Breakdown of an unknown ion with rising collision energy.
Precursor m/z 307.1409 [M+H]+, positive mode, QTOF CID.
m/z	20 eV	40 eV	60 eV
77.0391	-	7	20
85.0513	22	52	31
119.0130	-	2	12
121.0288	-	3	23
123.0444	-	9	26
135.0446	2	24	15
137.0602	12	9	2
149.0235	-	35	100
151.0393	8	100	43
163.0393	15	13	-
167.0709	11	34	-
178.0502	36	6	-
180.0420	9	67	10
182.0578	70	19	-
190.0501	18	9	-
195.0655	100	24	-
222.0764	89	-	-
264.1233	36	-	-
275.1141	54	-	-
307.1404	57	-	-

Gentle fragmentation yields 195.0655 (C10H11O4+) as the main ion, while stronger fragmentation makes 149.0235 (C8H5O3+) the main ion.
FRAGMENTS: 275.1141 C13H15N4O3+; 195.0655 C10H11O4+; 167.0709 C9H11O3+; 163.0393 C9H7O3+; 151.0393 C8H7O3+; 149.0235 C8H5O3+; 137.0602 C8H9O2+; 135.0446 C8H7O2+
FORMULA: C14H18N4O4
SMILES: CCCn1nnnc1COc1ccc(C(=O)OC)cc1OC
NAME: methyl 3-methoxy-4-[(1-propyl-1H-1,2,3,4-tetrazol-5-yl)methoxy]benzoate
